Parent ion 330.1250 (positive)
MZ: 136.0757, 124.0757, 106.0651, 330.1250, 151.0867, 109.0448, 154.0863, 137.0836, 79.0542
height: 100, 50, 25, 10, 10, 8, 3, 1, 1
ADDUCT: [M+H]+
NEUTRAL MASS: 329.1176
FORMULA: C17H16FN3O3
PRECURSOR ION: C17H17FN3O3+
FRAGMENTS: 136.0757 C8H10NO+; 124.0757 C7H10NO+; 109.0448 C7H6F+; 106.0651 C7H8N+
DIAGNOSTIC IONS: 109.0448 = fluorobenzyl
GROUPS: methoxy; benzene ring; pyridine; aryl fluoride
SMILES: COc1ccc(C)nc1Cn1c(Cc2ccc(F)cc2)noc1=O
INSTRUMENT: Orbitrap ID-X
COLLISION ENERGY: 30% (normalized)
